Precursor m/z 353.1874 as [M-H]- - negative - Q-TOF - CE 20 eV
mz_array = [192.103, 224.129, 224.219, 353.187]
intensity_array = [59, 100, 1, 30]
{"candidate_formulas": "C21H26N2O3 (+0.9 ppm), C12H31N6O2PS (-5.7 ppm), C18H36Cl2S (+9.0 ppm); 45 CHNOPSFCl formulas within 10 ppm", "formula": "C21H26N2O3", "smiles": "COC(=O)C(Cc1c[nH]c2ccccc12)NC(=O)CC1CC2CCC1C2", "name": "methyl (2R)-2-(2-{bicyclo[2.2.1]heptan-2-yl}acetamido)-3-(1H-indol-3-yl)propanoate"}
